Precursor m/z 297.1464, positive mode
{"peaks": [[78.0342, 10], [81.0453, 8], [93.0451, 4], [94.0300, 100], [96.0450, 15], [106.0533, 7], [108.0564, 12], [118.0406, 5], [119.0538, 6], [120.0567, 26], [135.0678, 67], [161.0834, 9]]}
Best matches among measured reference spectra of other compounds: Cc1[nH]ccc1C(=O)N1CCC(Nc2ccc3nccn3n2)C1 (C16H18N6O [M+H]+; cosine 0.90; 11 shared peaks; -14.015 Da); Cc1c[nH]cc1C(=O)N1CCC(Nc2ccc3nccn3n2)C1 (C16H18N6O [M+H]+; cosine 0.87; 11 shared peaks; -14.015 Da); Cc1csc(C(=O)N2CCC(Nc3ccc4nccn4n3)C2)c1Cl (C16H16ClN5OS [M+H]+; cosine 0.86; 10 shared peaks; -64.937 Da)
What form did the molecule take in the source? [M+H]+
Anyone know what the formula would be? C15H16N6O
Enter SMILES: O=C(c1cc[nH]c1)N1CCC(Nc2ccc3nccn3n2)C1
Instrument: Bruker timsTOF Pro 2
Which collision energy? 60 eV
CCS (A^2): 172.9
